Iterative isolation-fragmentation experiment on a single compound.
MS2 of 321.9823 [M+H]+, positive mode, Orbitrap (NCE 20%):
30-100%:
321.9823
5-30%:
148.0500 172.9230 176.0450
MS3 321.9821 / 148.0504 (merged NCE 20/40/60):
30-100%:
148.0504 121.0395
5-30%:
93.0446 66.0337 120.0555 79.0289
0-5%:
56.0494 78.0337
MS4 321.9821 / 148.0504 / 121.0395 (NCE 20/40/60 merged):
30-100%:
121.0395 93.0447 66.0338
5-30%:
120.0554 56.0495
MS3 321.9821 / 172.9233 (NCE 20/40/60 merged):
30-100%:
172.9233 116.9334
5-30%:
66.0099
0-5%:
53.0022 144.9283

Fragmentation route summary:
C12H9BrN3O3+, minus C5H3BrO2 gives C7H6N3O+, minus CHN gives C6H5N2O+
C12H9BrN3O3+, minus C7H7N3O gives C5H2BrO2+
What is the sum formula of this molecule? C12H8BrN3O3. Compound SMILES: O=C(Nc1ccc2[nH]c(=O)[nH]c2c1)c1ccc(Br)o1.
